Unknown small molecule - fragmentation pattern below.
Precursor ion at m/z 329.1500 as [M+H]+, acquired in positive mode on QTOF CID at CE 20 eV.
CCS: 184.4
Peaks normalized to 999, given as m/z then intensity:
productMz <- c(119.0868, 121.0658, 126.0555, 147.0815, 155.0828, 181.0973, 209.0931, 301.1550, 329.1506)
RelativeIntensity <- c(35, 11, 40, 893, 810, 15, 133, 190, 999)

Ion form [M+H]+; neutral M computed as 329.1500 - 1.0073 = 328.1427.
Accurate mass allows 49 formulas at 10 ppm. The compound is C18H20N2O4 (+1.3 ppm, 10 rings plus double bonds).
Breaking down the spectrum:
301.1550 C17H21N2O3+, loss of carbon monoxide (CO)
209.0931 C10H13N2O3+, loss of C8H8O
155.0828 C7H11N2O2+, loss of C11H10O2
147.0815 C10H11O+, loss of C8H10N2O3
126.0555 C6H8NO2+, loss of C12H13NO2
Fragment-to-structure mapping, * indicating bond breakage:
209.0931 *CC(*)C(=O)N1CC(c2cc(CO)on2)C1
155.0828 *N1CC(c2cc(CO)on2)C1
147.0815 *C1CCc2cc(C)ccc2O1
Taken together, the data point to Cc1ccc2c(c1)CCC(C(=O)N1CC(c3cc(CO)on3)C1)O2 (C18H20N2O4).
Note: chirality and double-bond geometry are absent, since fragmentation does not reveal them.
